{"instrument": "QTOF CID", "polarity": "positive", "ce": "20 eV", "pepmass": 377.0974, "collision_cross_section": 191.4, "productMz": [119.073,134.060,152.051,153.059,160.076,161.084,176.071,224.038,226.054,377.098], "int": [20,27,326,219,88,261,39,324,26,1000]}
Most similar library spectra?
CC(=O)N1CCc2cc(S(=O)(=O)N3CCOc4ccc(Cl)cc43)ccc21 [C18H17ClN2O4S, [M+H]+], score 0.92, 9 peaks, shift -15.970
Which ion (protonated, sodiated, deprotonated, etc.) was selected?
[M+H]+
Mass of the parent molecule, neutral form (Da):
376.0893
Candidate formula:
C18H17FN2O4S
Which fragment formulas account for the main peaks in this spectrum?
160.076 C10H10NO+, 152.051 C8H7FNO+
Degrees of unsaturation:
11
Tentative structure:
c12cc(S(=O)(=O)N3CCOc4cccc(F)c43)ccc1N(C(C)=O)CC2
